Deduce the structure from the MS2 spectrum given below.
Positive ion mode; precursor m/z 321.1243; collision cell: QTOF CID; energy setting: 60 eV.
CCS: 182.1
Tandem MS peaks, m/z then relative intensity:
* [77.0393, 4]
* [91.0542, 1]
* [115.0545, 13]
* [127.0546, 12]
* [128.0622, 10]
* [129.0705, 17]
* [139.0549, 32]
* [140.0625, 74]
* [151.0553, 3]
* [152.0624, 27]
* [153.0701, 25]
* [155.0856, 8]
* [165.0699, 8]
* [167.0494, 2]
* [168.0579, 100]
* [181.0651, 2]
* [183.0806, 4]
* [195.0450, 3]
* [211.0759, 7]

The [M+H]+ assignment implies a neutral mass of 321.1243 - 1.0073 = 320.1170 Da.
Note: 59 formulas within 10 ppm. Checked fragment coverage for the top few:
C9H17FN8O2S -2.8 ppm, 100%
C19H16N2O3 +2.9 ppm, 100%
C9H14F2N8O3 +4.2 ppm, 100%
C14H17ClN6O +5.6 ppm, 100%
C13H17N6O2P +6.1 ppm, 100%
Parsimony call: C19H16N2O3 (+2.9 ppm, RDBE 13) beats C9H14F2N8O3, which covers the fragments equally but needs more heteroatom kinds.
Identify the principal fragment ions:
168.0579 C12H8O+, loss of C7H9N2O2
165.0699 C13H9+, loss of C6H8N2O3
155.0856 C12H11+, loss of C7H6N2O3
153.0701 C12H9+, loss of C7H8N2O3
152.0624 C12H8+, loss of C7H9N2O3
140.0625 C11H8+, loss of C8H9N2O3
139.0549 C11H7+, loss of C8H10N2O3
These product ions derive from COc1ccc(C(=O)Nc2ncccc2O)cc1-c1ccccc1, molecular formula C19H16N2O3.
